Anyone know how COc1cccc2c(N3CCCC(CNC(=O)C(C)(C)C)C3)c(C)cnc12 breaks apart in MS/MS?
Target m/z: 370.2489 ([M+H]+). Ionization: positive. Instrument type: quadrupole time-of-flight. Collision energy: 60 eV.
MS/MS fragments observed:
131.071:19 158.061:14 159.069:44 173.072:14 174.080:80 185.072:19 186.079:20 187.087:50 188.095:40 189.102:25 199.087:26 200.094:14 201.103:100 213.103:28 215.118:16 239.118:22 241.134:21 242.140:14 253.134:14 257.165:45
Ion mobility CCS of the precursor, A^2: 185.6
